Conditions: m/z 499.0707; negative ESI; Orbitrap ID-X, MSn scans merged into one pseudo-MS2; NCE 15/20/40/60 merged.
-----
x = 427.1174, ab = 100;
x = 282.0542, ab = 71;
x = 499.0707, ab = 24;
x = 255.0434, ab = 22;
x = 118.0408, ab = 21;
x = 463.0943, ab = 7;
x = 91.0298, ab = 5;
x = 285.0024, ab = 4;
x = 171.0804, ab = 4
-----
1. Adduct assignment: [M+Cl]-
2. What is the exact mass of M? 464.1031
3. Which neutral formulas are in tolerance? C20H13F5N6O2 (-1.5 ppm), C21H17FN8S2 (+2.4 ppm), C36H13F (+2.5 ppm), C22H18Cl2N8 (-4.0 ppm), C15H24F3N2O7PS (+4.1 ppm); 203 CHNOPSFCl formulas within 5 ppm
4. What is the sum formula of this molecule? C22H18Cl2N8
5. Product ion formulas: 463.0943 C22H17Cl2N8-; 427.1174 C22H16ClN8-; 118.0408 C6H4N3-; 91.0298 C5H3N2-
6. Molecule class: Pyrimidines and pyrimidine derivatives
7. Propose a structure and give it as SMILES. Cc1cnc(-c2cnc(NCCNc3ccc(C#N)cn3)nc2-c2ccc(Cl)cc2Cl)[nH]1
